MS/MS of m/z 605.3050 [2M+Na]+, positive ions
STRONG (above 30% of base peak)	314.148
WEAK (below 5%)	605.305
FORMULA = C15H21N3O3
PRECURSOR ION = C30H42N6NaO6+
FRAGMENTS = 314.148 C15H21N3NaO3+
INSTRUMENT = Bruker timsTOF Pro 2
COLLISION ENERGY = 20/40/60 eV combined
CCS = 245.1
